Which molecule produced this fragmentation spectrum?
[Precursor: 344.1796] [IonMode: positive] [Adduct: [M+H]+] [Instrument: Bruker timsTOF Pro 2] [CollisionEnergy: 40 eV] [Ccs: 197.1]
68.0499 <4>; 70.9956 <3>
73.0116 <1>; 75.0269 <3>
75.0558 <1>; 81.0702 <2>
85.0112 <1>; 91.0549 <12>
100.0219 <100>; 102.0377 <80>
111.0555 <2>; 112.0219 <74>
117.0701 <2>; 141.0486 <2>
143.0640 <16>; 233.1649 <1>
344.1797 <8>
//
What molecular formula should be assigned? C19H25N3OS. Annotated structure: Cc1ncc(CN(C)C(=O)NC2CCC(c3ccccc3)CC2)s1.
